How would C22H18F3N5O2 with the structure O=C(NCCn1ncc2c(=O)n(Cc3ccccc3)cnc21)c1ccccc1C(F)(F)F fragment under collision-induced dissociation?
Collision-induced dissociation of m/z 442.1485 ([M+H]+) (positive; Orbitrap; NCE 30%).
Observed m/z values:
strong (>30%): 216.0633
medium (5-30%): 91.0541 150.0350 173.0210 196.0570 227.0930 253.1087 442.1471
